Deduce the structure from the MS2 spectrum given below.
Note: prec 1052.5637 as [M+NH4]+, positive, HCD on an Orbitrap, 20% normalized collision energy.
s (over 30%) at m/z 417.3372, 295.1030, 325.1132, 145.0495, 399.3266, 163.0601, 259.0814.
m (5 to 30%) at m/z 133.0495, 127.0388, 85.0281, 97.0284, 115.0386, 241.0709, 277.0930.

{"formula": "C50H82O22", "np_class": "Terpenoids > Steroids > Spirostane steroids", "smiles": "CC1CCC2(OC1)OC1CC3C4CCC5CC(OC6OC(CO)C(OC7OC(COC8OCC(O)C(O)C8O)C(OC8OC(CO)C(O)C(O)C8O)C(O)C7O)C(O)C6O)CCC5(C)C4CCC3(C)C1C2C", "reported_from": "Asparagus filicinus"}
